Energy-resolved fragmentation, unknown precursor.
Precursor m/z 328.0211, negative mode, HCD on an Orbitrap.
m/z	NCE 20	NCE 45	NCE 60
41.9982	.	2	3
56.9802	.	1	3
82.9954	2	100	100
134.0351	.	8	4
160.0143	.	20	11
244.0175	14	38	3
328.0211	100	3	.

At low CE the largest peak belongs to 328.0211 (C15H10N3O2S2-); by high CE, 82.9954 (C4H3S-) is largest.
Adduct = [M-H]-
Fragments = 244.0175 C11H6N3O2S-, 82.9954 C4H3S-
Formula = C15H11N3O2S2
Smiles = O=C(Nc1cccc(NC(=O)c2cccs2)n1)c1cccs1
